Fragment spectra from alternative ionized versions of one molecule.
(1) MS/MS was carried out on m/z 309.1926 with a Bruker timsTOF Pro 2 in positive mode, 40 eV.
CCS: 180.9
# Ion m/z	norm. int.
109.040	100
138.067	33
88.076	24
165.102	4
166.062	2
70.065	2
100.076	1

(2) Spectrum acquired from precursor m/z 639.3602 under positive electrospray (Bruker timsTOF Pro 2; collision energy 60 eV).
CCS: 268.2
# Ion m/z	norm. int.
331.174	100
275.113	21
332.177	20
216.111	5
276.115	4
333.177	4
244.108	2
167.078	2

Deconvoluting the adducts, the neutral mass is 308.1853 from 309.1926 as [M+H]+, 308.1855 from 639.3602 as [2M+Na]+.
{"formula": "C15H24N4O3", "fragments": "from the [M+H]+ precursor, 165.102 C9H13N2O+; 138.067 C6H8N3O+; 109.040 C5H5N2O+; 88.076 C4H10NO+", "smiles": "Cc1cc(C(=O)NCC(=O)N2CCOCC2)nn1C(C)(C)C", "name": "1-tert-butyl-5-methyl-N-[2-(morpholin-4-yl)-2-oxoethyl]-1H-pyrazole-3-carboxamide"}
